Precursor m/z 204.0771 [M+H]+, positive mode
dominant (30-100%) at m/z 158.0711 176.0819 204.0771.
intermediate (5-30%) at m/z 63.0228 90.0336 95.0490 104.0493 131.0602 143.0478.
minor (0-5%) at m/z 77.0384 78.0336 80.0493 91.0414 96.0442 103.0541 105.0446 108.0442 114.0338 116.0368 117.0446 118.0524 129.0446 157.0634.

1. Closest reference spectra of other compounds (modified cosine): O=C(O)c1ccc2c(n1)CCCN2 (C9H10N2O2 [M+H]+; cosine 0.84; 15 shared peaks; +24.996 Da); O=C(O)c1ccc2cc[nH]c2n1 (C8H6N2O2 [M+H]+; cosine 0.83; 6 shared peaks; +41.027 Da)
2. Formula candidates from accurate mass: C10H9N3O2 (+1.7 ppm), C5H12F3N3S (-2.9 ppm), C7H10FN3O3 (-3.9 ppm), C7H13ClF3N (+4.7 ppm)
3. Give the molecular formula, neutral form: C10H9N3O2
4. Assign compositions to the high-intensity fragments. 176.0819 C9H10N3O+, 158.0711 C9H8N3+, 157.0634 C9H7N3+, 143.0478 C8H5N3+, 108.0442 C6H6NO+, 90.0336 C6H4N+, 63.0228 C5H3+
5. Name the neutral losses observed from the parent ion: CO (carbon monoxide) to 176.0819, CH2O2 (formic acid (or H2O + CO)) to 158.0711
6. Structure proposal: Cn1cc(-c2ccc(C(=O)O)nc2)cn1
7. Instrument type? Orbitrap ID-X
8. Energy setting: NCE 20/30/60 merged
